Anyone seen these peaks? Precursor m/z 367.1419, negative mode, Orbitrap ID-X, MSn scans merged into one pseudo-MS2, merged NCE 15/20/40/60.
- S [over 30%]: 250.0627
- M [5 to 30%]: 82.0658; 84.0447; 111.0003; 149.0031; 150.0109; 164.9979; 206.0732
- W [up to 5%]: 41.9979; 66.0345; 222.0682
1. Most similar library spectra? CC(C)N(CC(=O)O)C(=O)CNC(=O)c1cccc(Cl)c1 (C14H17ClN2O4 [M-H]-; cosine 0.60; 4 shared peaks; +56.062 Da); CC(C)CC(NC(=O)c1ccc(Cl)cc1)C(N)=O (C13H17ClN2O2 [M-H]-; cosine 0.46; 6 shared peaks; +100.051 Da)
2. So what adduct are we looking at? [M-H]-
3. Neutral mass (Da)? 368.1503
4. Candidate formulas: C16H21FN4O5 (-1.1 ppm), C10H22FN8O4P (+1.7 ppm), C18H25ClN2O4 (-3.0 ppm), C10H25N8O3PS (-4.4 ppm); 41 CHNOPSFCl formulas within 5 ppm
5. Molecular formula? C18H25ClN2O4
6. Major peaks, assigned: 250.0627 C13H13ClNO2-, 150.0109 C8H5ClN-, 149.0031 C8H4ClN-, 111.0003 C6H4Cl-, 84.0447 C4H6NO-
7. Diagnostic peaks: 41.9979 = cyanate
8. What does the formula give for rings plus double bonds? 7
9. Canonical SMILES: COC(=O)CCCNC(=O)C(CC(C)C)NC(=O)c1ccc(Cl)cc1
